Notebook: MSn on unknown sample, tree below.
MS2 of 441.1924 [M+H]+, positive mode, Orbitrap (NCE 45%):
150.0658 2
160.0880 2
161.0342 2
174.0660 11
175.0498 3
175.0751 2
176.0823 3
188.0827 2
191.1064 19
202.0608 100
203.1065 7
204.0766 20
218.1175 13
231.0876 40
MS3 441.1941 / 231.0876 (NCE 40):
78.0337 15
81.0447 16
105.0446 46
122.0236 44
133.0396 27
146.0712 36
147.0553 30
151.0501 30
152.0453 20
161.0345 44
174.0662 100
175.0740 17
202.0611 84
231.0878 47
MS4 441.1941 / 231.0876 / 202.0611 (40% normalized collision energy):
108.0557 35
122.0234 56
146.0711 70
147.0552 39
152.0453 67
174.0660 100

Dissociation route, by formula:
C23H26FN4O4+, minus C12H15FO2 gives C11H11N4O2+, minus CH3N gives C10H8N3O2+
{"formula": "C23H25FN4O4", "smiles": "COc1cc(OC)cc(C2(F)CCN(C(=O)c3ccc(=O)n(-c4cnn(C)c4)c3)CC2)c1"}
